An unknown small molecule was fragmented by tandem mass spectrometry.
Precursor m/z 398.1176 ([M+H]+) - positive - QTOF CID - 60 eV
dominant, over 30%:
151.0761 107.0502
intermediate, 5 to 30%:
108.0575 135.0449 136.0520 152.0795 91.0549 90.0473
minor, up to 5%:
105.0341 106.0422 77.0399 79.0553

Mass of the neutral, [M+H]+ basis: 398.1176 - 1.0073 = 397.1103 Da
Accurate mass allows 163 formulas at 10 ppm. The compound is C20H19N3O4S (+1.8 ppm, 13 rings plus double bonds).
Sub-formulas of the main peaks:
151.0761 C9H11O2+, loss of C11H9N3O2S
135.0449 C8H7O2+, loss of C12H13N3O2S
107.0502 C7H7O+, loss of C13H13N3O3S; hydroxybenzyl
91.0549 C7H7+, loss of C13H13N3O4S; benzyl/tropylium
90.0473 C7H6+, loss of C13H14N3O4S
Possible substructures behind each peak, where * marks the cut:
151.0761 *Cc1ccc(OC)c(OC)c1
135.0449 *c1ccc(OC)c(OC)c1
What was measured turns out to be C1(=O)COc2ccc(-c3csc(NCc4ccc(OC)c(OC)c4)n3)cc2N1, i.e. C20H19N3O4S.
